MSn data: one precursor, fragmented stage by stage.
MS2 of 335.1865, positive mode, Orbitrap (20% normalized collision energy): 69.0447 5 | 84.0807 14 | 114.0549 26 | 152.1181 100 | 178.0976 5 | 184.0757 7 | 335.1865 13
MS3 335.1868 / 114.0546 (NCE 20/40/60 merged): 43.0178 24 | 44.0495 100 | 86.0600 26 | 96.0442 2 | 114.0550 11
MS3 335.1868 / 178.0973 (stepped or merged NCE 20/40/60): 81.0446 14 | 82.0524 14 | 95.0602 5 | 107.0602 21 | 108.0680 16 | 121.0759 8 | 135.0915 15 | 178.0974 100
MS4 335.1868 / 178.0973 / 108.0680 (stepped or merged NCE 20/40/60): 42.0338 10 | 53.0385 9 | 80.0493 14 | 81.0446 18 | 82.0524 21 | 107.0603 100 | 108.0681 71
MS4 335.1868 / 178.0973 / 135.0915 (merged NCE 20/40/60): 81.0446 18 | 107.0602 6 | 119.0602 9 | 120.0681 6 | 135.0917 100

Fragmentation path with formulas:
C20H23N4O+, minus C11H11N gives C9H12N3O+, minus C3H4NO gives C6H8N2+
C20H23N4O+, minus C11H11N gives C9H12N3O+, minus CHNO gives C8H11N2+
{"adduct": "[M+H]+", "formula": "C20H22N4O", "smiles": "O=C(c1ccc(Cc2ccccc2)[nH]1)N1CCCCC1c1ncc[nH]1"}
